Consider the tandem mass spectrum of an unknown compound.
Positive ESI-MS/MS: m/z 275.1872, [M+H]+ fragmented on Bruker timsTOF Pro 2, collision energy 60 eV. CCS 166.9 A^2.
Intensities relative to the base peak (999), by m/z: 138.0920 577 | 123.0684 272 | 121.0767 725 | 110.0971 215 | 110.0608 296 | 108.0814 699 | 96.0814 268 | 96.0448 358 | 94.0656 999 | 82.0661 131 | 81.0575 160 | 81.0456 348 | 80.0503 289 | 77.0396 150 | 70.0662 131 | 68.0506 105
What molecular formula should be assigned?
C15H22N4O
Which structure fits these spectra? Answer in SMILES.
Cc1nc(C(C)C)oc1CN1CCCC1c1ccn[nH]1
